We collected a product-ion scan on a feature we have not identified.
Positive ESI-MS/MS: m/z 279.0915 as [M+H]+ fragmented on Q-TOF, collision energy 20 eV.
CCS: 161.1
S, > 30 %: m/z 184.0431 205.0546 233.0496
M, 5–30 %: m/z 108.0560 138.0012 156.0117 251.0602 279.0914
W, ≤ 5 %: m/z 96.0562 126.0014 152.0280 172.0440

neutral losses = C2H6O (ethanol) to 233.0496; C3H6O2 (C3H6O2 (methyl acetate or propionic acid)) to 205.0546
formula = C12H14N4O2S
smiles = CCOC(=O)c1nc(CNc2cnccn2)sc1C
